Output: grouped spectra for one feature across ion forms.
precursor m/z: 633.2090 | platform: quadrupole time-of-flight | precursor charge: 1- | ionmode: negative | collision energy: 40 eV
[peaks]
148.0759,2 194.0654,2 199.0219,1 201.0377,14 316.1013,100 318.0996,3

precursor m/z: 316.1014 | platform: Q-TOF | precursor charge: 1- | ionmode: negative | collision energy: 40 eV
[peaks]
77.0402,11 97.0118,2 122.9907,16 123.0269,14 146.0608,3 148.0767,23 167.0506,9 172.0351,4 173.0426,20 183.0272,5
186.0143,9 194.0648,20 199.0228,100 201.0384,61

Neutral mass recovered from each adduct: 317.1081 from 633.2090 as [2M-H]-, 317.1087 from 316.1014 as [M-H]-.
FORMULA: C17H19NO3S
FRAGMENTS: from the [M-H]- precursor, 194.0648 C10H12NOS-; 148.0767 C9H10NO-; 146.0608 C9H8NO-; 123.0269 C7H7S-; 77.0402 C6H5-
SMILES: CCN(C(=O)c1cccc(C(=O)O)c1)C(C)Cc1ccsc1
